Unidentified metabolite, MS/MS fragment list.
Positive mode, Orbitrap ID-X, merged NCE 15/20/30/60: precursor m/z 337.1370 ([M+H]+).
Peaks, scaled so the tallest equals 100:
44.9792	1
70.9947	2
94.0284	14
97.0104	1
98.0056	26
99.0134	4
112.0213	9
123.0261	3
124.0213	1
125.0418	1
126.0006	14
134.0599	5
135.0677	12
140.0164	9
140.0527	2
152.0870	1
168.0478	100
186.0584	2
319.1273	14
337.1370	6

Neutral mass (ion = [M+H]+): 337.1370 - 1.0073 = 336.1297 Da.
Filtering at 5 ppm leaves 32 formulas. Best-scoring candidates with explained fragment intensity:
C20H20N2OS +0.3 ppm, 98%
C12H22ClFN6S -0.6 ppm, 81%
C10H18F2N8OS +1.5 ppm, 100%
C12H24N4O3S2 +2.2 ppm, 92%
C17H21FN2O2S -3.1 ppm, 100%
Candidates C17H21FN2O2S and C10H18F2N8OS share identical fragment coverage; final call C17H21FN2O2S (-3.1 ppm, RDBE 8).
Which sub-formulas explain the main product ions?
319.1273 C17H20FN2OS+, loss of water (H2O)
168.0478 C8H10NOS+, loss of C9H12FNO
140.0164 C6H6NOS+, loss of C11H16FNO
135.0677 C8H9NO+, loss of C9H13FNOS
134.0599 C8H8NO+, loss of C9H14FNOS
126.0006 C5H4NOS+, loss of C12H18FNO
112.0213 C5H6NS+, loss of C12H16FNO2
99.0134 C4H5NS+, loss of C13H17FNO2
98.0056 C4H4NS+, loss of C13H18FNO2
Identified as CC(O)(CNCc1cnc(C2CCCO2)s1)c1ccc(F)cc1 (molecular formula C17H21FN2O2S).
